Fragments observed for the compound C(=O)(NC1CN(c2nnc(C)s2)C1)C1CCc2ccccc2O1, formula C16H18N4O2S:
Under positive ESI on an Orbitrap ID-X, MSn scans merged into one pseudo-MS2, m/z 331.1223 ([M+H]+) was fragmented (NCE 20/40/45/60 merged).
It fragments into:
strong (>30%): 154.0431 225.0805 331.1220
medium (5-30%): 105.0698 110.0599 113.0167 133.0647 171.0699
